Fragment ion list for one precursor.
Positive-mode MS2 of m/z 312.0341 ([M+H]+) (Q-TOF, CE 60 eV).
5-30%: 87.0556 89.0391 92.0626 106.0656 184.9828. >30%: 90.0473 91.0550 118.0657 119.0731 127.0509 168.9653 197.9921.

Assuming [M+H]+, what neutral mass results? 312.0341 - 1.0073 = 311.0268 Da.
Allowing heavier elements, C12H14BrN3O2 fits at -0.4 ppm (RDBE 7).
Which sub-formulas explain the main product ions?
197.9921 C8H9BrN+, loss of C4H6N2O2
127.0509 C5H7N2O2+, loss of C7H8BrN
119.0731 C8H9N+, loss of C4H6BrN2O2
118.0657 C8H8N+, loss of C4H7BrN2O2
91.0550 C7H7+, loss of C5H8BrN3O2
Matched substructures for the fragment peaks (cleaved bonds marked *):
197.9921 *CNc1ccc(Br)c(C)c1
127.0509 *CC(=O)N1CCNC1=O
119.0731 *CNc1ccc(*)c(C)c1
118.0657 *CNc1ccc(*)c(C)c1
It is 1-{2-[(4-bromo-3-methylphenyl)amino]acetyl}imidazolidin-2-one, C12H14BrN3O2; SMILES string Cc1cc(NCC(=O)N2CCNC2=O)ccc1Br.
